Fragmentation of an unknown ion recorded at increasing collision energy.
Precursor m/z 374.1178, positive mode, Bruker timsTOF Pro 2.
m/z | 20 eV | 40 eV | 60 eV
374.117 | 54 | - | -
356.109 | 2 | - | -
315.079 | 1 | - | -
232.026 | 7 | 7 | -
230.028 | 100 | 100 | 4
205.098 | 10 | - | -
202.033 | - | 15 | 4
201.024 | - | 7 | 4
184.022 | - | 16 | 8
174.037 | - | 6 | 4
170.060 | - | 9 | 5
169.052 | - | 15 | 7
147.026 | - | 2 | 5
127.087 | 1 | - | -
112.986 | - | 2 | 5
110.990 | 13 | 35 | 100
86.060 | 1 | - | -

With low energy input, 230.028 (C12H8NO2S+) is the prominent product ion; with high energy input, 110.990 (C5H3OS+) is.
adduct: [M+H]+
fragments: 230.028 C12H8NO2S+; 202.033 C11H8NOS+; 184.022 C11H6NS+; 110.990 C5H3OS+
formula: C18H19N3O4S
smiles: O=C(Nc1cccc(C(=O)N2CCOC(C(=O)NC)C2)c1)c1cccs1
